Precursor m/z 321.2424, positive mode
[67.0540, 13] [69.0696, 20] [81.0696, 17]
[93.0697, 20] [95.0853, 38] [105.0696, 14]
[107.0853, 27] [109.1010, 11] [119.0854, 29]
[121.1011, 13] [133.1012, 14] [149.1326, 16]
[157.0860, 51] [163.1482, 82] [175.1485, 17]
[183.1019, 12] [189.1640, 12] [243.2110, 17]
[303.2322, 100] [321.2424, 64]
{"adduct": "[M+H]+", "candidate_formulas": "C20H32O3 (-0.1 ppm), C13H32N6OS (-2.2 ppm), C15H33ClN4O (+2.6 ppm), C14H33N4O2P (+3.2 ppm), C17H33FO4 (-3.6 ppm); 7 CHNOPSFCl formulas within 5 ppm", "formula": "C20H32O3", "np_class": "Terpenoids / Diterpenoids", "groups": "carboxylic acid", "smiles": "CC1=CCC2C(C)(C)CCCC2(C)C12CCC(C)(CC(=O)O)O2", "name": "Grindelic acid", "main_family": "Asteraceae", "instrument": "Orbitrap ID-X", "collision_energy": "stepped or merged NCE 15/20/30/60"}
